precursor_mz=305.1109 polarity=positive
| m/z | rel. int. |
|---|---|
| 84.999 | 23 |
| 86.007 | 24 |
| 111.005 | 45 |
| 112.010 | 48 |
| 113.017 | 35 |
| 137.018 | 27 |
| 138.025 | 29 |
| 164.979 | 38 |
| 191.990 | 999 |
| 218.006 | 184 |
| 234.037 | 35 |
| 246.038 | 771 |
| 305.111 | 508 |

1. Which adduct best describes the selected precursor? [M+H]+
2. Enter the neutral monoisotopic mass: 304.1028
3. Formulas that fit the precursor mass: C11H17F5N2S (+1.2 ppm), C11H20N4O2S2 (+2.8 ppm), C7H16F3N6O2P (+3.9 ppm), C10H17ClN6O3 (-4.7 ppm), C18H21ClS (-5.3 ppm); 46 CHNOPSFCl formulas within 10 ppm
4. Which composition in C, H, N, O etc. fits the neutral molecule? C11H20N4O2S2
5. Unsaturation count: 4
6. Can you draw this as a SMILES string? CC(C)NC1CCN(c2ncc(S(N)(=O)=O)s2)CC1
7. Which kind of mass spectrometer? Bruker timsTOF Pro 2
8. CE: stepped 20/40/60 eV
